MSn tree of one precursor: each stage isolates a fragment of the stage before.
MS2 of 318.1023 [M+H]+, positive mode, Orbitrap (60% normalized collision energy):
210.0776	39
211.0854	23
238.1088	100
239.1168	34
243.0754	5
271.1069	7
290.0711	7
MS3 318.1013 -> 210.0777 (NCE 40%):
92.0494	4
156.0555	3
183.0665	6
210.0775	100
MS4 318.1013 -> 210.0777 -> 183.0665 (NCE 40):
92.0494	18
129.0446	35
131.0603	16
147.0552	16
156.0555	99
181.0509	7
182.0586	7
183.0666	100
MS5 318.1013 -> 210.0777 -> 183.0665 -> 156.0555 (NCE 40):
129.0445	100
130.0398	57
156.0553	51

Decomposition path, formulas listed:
C14H16N5O2S+ -(C3H8O2S)-> C11H8N5+ -(CHN)-> C10H7N4+ -(CHN)-> C9H6N3+
Q: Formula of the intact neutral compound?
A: C14H15N5O2S
Q: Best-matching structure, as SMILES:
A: CCn1cnc2c(Nc3ccc(S(C)(=O)=O)cc3)ncnc21
Q: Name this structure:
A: 9-ethyl-N-(4-methanesulfonylphenyl)-9H-purin-6-amine
